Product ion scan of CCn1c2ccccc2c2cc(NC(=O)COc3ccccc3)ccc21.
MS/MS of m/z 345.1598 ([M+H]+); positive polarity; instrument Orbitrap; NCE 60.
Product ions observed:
{"mz_array": [95.0488, 107.0488, 168.0805, 180.0806, 181.0757, 193.0757, 194.0836, 195.0915, 208.1120, 209.1073, 210.1150, 217.1448, 222.0787, 223.1230, 237.1021, 251.1177], "intensity_array": [9, 7, 9, 9, 8, 15, 69, 100, 76, 30, 61, 8, 69, 32, 15, 12]}
